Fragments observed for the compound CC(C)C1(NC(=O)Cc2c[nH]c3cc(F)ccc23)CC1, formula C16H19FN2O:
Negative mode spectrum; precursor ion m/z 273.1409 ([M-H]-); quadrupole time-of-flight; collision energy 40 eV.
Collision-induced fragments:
High at m/z 146.0408 / 148.0566.
Mid at m/z 126.0342 / 134.0401.
Low at m/z 273.1421.
